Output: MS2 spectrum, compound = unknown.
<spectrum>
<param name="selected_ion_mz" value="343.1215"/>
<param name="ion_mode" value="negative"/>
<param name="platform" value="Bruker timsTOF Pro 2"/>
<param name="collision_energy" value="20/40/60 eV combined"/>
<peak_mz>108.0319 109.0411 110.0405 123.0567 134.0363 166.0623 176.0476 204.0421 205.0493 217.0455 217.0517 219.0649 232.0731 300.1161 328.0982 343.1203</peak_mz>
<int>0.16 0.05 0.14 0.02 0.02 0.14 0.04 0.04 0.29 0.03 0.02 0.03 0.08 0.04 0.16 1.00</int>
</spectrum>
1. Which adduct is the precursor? [M-H]-
2. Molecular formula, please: C17H17FN4O3
3. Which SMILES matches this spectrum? CN(C(=O)c1cc(C(N)=O)c[nH]1)C1CCN(c2ccccc2F)C1=O
